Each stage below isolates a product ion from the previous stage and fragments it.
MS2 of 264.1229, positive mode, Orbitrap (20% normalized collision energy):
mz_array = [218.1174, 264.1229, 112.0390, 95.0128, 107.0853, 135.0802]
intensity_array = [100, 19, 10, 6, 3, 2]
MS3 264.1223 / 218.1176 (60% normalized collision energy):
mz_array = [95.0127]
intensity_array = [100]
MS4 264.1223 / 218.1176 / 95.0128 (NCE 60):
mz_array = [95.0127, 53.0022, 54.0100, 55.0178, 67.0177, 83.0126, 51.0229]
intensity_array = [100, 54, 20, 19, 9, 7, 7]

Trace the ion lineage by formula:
C14H18NO4+, minus CH2O2 gives C13H16NO2+, minus C8H13N gives C5H3O2+
adduct	[M+H]+
formula	C14H17NO4
smiles	O=C(O)C1CC2CCCCC2N1C(=O)c1ccco1
